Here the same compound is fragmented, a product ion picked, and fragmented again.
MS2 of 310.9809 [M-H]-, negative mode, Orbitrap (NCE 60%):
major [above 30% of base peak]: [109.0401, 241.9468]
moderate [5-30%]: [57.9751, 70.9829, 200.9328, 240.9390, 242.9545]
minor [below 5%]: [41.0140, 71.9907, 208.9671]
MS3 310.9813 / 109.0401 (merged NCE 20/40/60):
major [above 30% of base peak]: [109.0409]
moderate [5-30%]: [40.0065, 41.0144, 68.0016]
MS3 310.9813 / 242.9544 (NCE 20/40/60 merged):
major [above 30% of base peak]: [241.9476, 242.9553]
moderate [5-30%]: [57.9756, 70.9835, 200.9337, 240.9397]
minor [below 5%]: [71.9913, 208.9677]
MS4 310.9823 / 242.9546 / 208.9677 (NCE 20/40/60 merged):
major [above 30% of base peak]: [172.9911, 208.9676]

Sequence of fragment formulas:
C13H9Cl2N2OS-, minus C4H4O gives C9H5Cl2N2S-, minus H2S gives C9H3Cl2N2-
Formula: C13H10Cl2N2OS
Smiles: O=C(Nc1nc(-c2ccc(Cl)c(Cl)c2)cs1)C1CC1
